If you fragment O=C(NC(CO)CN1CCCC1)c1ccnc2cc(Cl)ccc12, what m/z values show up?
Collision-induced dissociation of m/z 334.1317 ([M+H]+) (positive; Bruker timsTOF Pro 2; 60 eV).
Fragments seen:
162.011:100 189.022:22 127.042:14 135.000:8 126.035:8 190.006:6 153.045:4 154.045:4 84.081:4 99.023:3
